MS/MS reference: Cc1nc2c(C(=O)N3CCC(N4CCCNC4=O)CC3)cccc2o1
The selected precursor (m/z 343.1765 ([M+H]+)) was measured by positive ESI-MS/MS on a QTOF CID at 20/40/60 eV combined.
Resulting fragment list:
{91.0179, 7} C6H3O+
{104.0495, 3} C7H6N+
{106.0287, 6} C6H4NO+
{132.0446, 33} C8H6NO+
{139.0866, 2} C7H11N2O+
{160.0396, 100} C9H6NO2+
{166.1340, 8} C9H16N3+
{189.0661, 3} C10H9N2O2+
{243.1132, 5} C14H15N2O2+
{260.1033, 2} C13H14N3O3+
{343.1770, 47} C18H23N4O3+
